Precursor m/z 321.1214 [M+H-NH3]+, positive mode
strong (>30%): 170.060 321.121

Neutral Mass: 337.1402
Formula: C17H18F3N3O
Fragments: 170.060 C11H8NO+
Groups: amide; primary amine; benzene ring; pyridine; piperidine; trifluoromethyl
Smiles: Cc1ccc2cccc(C(=O)N3CC(N)CCC3C(F)(F)F)c2n1
Instrument: Bruker timsTOF Pro 2
Collision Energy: 20 eV
Ccs: 167.2
